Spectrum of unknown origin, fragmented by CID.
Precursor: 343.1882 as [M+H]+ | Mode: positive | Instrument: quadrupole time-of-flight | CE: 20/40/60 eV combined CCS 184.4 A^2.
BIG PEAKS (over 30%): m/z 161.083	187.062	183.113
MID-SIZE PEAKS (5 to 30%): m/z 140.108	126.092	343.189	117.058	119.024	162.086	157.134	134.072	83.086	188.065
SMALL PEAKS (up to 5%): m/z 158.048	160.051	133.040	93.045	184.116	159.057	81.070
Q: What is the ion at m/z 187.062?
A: C9H7N4O+
Q: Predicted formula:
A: C17H22N6O2
Q: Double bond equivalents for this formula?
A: 10
Q: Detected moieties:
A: amide, urea, pyridine, pyrazole
Q: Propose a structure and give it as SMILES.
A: CNC(=O)C1CCC(NC(=O)Nc2ccc(-n3cccn3)nc2)CC1
